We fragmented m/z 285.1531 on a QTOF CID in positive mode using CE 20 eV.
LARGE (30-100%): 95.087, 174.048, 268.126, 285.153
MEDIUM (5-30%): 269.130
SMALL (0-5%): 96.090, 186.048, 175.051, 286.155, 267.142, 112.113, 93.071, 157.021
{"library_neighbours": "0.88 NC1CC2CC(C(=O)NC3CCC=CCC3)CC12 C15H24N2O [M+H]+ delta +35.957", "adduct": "[M+H]+", "formula": "C13H18F2N4O", "fragments": "268.126 C13H16F2N3O+, 186.048 C7H6F2N3O+, 174.048 C6H6F2N3O+, 95.087 C7H11+", "smiles": "NC1(CNC(=O)c2cc(C(F)F)ncn2)CCCCC1", "name": "N-[(1-aminocyclohexyl)methyl]-6-(difluoromethyl)pyrimidine-4-carboxamide"}
